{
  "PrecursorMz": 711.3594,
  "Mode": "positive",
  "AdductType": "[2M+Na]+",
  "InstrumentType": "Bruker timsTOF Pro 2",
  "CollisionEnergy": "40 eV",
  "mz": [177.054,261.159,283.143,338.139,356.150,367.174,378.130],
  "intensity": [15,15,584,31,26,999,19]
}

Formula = C18H24N4O3
Smiles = CN1CCN(C(=O)COc2ccc(C)c(C)c2)CC1c1nc(C)no1
